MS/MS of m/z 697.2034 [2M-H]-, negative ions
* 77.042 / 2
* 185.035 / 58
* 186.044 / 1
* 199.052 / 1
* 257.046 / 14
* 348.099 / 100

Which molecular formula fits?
C19H15N3O4
Identify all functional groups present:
amide; benzene ring; furan; pyrimidine
Structure, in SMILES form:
O=C(Cn1cnc2c(oc3ccccc32)c1=O)NOCc1ccccc1
Instrument:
Bruker timsTOF Pro 2
Energy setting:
20/40/60 eV combined
Collision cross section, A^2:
257.2
